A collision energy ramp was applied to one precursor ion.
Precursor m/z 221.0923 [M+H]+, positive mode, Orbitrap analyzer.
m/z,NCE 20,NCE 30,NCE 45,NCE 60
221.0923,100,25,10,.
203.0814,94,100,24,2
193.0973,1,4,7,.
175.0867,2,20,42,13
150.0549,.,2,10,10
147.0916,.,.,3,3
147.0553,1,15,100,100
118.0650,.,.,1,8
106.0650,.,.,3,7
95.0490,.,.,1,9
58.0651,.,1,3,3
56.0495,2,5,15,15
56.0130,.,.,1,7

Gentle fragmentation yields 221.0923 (C11H13N2O3+) as the main ion, while stronger fragmentation makes 147.0553 (C8H7N2O+) the main ion.
Q: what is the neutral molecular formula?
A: C11H12N2O3
Q: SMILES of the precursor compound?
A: C(=O)(O)c1cccc(N2CCCNC2=O)c1
